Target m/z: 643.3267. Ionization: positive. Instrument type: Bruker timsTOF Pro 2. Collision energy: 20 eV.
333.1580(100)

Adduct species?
[2M+Na]+
Provide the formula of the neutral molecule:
C19H22N2O2
Elemental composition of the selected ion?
C38H44N4NaO4+
